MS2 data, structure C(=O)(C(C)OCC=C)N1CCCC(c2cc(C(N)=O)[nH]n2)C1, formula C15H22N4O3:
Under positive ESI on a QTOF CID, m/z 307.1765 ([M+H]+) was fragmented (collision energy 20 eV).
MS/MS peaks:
BIG PEAKS, >30%: 195.125, 221.140, 232.109, 290.149, 307.177
MID-SIZE PEAKS, 5-30%: 218.130, 235.155, 272.139
